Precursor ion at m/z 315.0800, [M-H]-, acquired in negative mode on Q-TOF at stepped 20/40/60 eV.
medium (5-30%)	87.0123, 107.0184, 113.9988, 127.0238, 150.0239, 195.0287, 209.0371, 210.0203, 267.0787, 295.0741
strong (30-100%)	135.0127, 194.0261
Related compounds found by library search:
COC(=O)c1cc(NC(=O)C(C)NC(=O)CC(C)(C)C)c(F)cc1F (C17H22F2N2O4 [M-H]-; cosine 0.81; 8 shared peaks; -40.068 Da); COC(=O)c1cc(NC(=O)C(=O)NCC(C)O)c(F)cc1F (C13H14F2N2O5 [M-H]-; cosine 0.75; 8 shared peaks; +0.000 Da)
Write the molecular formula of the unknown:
C13H14F2N2O5
Calculated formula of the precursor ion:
C13H13F2N2O5-
Exercise: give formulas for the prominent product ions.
295.0741 C13H12FN2O5-, 267.0787 C12H12FN2O4-, 210.0203 C9H5FNO4-, 209.0371 C9H6FN2O3-, 194.0261 C9H5FNO3-, 135.0127 C7H2FNO-, 127.0238 C6H3F2N-
Which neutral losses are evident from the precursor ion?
FH (hydrogen fluoride) to 295.0741
What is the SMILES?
COC(=O)c1cc(NC(=O)C(=O)NCCCO)c(F)cc1F
